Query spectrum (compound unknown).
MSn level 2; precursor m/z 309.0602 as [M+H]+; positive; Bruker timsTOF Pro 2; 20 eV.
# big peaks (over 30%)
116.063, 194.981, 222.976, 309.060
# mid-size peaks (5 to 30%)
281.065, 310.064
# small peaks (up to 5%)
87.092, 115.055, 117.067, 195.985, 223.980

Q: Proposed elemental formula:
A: C14H17BrN2O
Q: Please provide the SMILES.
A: NC1CCN(C(=O)C2(c3ccc(Br)cc3)CC2)C1
